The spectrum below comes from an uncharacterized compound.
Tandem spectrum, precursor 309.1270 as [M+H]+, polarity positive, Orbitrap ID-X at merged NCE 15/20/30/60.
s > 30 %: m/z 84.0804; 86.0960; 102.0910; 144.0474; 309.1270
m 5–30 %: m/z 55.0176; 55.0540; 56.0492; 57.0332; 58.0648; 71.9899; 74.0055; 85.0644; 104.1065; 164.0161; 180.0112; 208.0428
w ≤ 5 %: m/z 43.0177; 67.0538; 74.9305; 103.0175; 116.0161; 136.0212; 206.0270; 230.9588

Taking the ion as [M+H]+, the neutral mass is 309.1270 - 1.0073 = 308.1197 Da.
Exam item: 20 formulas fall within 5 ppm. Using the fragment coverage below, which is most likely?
C15H20N2O3S +0.8 ppm, 98%
C8H20N8OS2 -1.4 ppm, 94%
C12H21FN2O4S -2.9 ppm, 91%
C10H21ClN6OS +3.6 ppm, 94%
C9H21N6O2PS +4.2 ppm, 93%
Since C15H20N2O3S explains more fragment intensity than any rival, it was chosen (+0.8 ppm, RDBE 7).
Taking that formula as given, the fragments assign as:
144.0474 C6H10NOS+, loss of C9H11NO2
102.0910 C5H12NO+, loss of C10H9NO2S
86.0960 C5H12N+, loss of C10H9NO3S
84.0804 C5H10N+, loss of C10H11NO3S; tetrahydropyridinium (piperidine type)
56.0492 C3H6N+, loss of C12H15NO3S
Fragments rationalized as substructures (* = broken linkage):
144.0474 *C(=S)N1CCC(O)CC1
102.0910 *N1CCC(O)CC1
86.0960 *C1CCN(*)CC1
84.0804 *C1CCN(*)CC1
The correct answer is ethyl 4-[(4-hydroxypiperidine-1-carbothioyl)amino]benzoate, C15H20N2O3S, SMILES CCOC(=O)c1ccc(NC(=S)N2CCC(O)CC2)cc1.
